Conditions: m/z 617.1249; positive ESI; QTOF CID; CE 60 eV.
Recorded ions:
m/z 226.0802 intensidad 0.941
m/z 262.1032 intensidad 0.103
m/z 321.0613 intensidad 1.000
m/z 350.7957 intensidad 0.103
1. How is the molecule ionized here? [2M+Na]+
2. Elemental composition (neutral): C14H11N5OS
